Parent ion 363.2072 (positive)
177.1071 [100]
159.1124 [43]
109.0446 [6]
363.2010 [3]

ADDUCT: [M+H]+
FORMULA: C20H27FN2O3
FRAGMENTS: 177.1071 C12H14F+, 159.1124 C7H15N2O2+, 109.0446 C7H6F+
SMILES: CC(O)C(=O)N1CCN(C(=O)C2(c3ccc(F)cc3)CCCCC2)CC1
INSTRUMENT: Orbitrap ID-X
COLLISION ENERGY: NCE 20%
